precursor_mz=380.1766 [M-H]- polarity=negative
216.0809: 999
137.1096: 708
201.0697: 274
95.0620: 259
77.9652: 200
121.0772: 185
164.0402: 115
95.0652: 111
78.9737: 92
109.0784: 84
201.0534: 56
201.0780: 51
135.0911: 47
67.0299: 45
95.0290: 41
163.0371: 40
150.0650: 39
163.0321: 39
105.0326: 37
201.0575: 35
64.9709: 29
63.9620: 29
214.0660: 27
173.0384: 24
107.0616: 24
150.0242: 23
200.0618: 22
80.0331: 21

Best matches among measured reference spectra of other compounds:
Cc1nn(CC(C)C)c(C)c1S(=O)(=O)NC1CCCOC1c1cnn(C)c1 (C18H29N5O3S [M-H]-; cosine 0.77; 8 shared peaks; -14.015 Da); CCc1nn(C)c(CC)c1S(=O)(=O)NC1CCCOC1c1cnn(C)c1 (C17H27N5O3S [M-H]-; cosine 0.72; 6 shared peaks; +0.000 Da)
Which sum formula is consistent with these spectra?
C17H27N5O3S
Which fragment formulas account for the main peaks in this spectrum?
216.0809 C8H14N3O2S-, 201.0697 C8H13N2O2S-, 137.1096 C8H13N2-, 95.0620 C5H7N2-, 77.9652 NO2S-
Please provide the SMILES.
CCc1nn(C)c(CC)c1S(=O)(=O)NC1CCOC1c1cnn(CC)c1
Molecule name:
3,5-diethyl-N-[(2R,3S)-2-(1-ethyl-1H-pyrazol-4-yl)oxolan-3-yl]-1-methyl-1H-pyrazole-4-sulfonamide
Which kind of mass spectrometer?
Bruker timsTOF Pro 2
Collision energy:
60 eV
Collision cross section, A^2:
189.0
